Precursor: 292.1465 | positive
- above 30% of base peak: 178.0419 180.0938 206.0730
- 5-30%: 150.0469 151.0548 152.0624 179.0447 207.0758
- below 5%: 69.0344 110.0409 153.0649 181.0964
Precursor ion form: [M+H]+. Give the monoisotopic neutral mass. 291.1383. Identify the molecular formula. C15H18FN3O2. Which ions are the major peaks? 206.0730 C10H9FN3O+; 180.0938 C9H11FN3+; 178.0419 C8H5FN3O+; 152.0624 C7H7FN3+; 150.0469 C7H5FN3+. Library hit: N-(1-ethyl-5-fluoro-1H-1,3-benzodiazol-2-yl)-2-methyloxolane-3-carboxamide. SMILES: CCn1c(NC(=O)C2CCOC2C)nc2cc(F)ccc21. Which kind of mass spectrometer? Bruker timsTOF Pro 2. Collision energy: 40 eV. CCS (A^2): 164.6.
